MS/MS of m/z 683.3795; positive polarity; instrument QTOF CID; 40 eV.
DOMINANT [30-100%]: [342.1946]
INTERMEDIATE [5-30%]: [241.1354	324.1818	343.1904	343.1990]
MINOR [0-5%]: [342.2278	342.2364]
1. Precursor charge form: [2M+H]+
2. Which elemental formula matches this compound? C18H23N5O2
3. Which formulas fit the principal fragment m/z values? 324.1818 C18H22N5O+
4. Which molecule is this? 4-(2-{3-hydroxy-3-[(4-methyl-4H-1,2,4-triazol-3-yl)methyl]piperidin-1-yl}ethoxy)benzonitrile
5. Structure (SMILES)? OC1(Cc2nncn2C)CCCN(CCOc2ccc(C#N)cc2)C1
